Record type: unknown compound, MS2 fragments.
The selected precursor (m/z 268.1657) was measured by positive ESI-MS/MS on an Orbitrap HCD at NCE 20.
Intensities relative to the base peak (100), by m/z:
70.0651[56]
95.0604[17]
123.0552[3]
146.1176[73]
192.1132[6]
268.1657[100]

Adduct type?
[M+H]+
State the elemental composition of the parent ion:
C13H22N3O3+
Formula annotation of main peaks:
192.1132 C10H14N3O+, 146.1176 C7H16NO2+, 123.0552 C6H7N2O+, 95.0604 C5H7N2+, 70.0651 C4H8N+
Suggest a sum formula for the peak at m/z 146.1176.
C7H16NO2+
Q: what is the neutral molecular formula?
C13H21N3O3
Sum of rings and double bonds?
5
What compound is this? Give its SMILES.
COCCOC1CCN(C(=O)Cc2cnn(C)c2)C1
